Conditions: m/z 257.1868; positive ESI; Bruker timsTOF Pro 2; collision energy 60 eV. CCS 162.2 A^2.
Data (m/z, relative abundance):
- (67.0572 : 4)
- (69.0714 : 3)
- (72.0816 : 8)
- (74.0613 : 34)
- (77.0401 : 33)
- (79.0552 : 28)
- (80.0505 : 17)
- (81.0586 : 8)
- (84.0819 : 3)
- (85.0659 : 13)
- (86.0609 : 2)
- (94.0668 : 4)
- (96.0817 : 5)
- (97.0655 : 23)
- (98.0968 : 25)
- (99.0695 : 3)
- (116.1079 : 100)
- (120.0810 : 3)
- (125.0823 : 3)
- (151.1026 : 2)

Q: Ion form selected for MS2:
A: [M+H]+
Q: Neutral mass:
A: 256.1787
Q: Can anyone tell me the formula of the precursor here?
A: C13H25N2O3+
Q: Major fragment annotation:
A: 116.1079 C6H14NO+, 77.0401 C6H5+, 74.0613 C3H8NO+
Q: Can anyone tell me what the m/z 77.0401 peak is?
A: C6H5+
Q: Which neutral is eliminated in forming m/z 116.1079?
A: C7H11NO2
Q: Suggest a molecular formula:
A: C13H24N2O3
Q: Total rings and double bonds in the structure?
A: 3
Q: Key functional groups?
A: amide; primary amine; morpholine
Q: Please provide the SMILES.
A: CCC1CN(C(=O)C2(CN)CCOCC2)CCO1
